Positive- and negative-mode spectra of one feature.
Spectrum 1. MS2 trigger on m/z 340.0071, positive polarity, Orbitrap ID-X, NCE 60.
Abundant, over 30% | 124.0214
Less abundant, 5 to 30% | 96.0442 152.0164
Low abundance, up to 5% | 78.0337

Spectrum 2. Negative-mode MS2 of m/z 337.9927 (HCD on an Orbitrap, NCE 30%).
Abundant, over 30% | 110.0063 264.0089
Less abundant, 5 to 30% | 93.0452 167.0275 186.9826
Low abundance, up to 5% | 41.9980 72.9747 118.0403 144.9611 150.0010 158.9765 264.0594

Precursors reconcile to 338.9998 from 340.0071 as [M+H]+, 339.0000 from 337.9927 as [M-H]-.
What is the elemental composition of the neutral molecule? C14H11Cl2N3OS
MS2 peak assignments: from the [M+H]+ precursor, 152.0164 C7H6NOS+; 124.0214 C6H6NS+
Assigned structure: O=C(CSc1ccccn1)NN=Cc1ccc(Cl)c(Cl)c1
